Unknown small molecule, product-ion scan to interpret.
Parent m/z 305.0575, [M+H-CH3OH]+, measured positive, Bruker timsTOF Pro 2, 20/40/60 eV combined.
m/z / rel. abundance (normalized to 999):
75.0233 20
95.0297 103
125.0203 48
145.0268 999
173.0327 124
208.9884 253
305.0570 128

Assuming [M+H-CH3OH]+, what neutral mass results? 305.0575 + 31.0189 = 336.0764 Da.
Formula: C13H15F3N2O3S, +2.6 ppm, RDBE 6 (one of 107 candidates at 10 ppm).
Identify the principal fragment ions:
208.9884 C7H4F3O2S+, loss of C5H8N2
145.0268 C7H4F3+, loss of C5H8N2O2S
Fragment-to-structure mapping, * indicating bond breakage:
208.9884 *S(=O)(=O)c1cccc(C(F)(F)F)c1
145.0268 *c1cccc(C(F)(F)F)c1
Assigned: N-(2-cyanoethyl)-N-(2-methoxyethyl)-3-(trifluoromethyl)benzene-1-sulfonamide / C13H15F3N2O3S / COCCN(CCC#N)S(=O)(=O)c1cccc(C(F)(F)F)c1
